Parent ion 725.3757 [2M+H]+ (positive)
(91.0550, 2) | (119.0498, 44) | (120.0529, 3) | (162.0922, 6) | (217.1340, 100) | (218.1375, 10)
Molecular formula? C20H22N6O. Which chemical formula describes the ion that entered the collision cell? C40H45N12O2+. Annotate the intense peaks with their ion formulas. 217.1340 C13H17N2O+, 162.0922 C10H12NO+, 119.0498 C8H7O+. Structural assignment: Cc1ccc(C(=O)N2CCN(Cc3nnnn3-c3ccccc3)CC2)cc1. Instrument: Bruker timsTOF Pro 2. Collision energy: 60 eV. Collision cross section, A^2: 266.3.
